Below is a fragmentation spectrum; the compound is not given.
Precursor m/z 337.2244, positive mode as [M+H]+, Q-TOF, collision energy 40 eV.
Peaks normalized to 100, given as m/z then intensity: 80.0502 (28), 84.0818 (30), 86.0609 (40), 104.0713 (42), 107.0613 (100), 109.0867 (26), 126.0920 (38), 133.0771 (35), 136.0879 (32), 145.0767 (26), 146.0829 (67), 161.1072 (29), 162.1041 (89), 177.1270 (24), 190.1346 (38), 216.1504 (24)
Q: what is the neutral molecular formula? C17H28N4O3. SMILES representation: C1(COCC(=O)N(C)C)CN(Cc2ccnc(N)c2)CC(C)(C)O1.
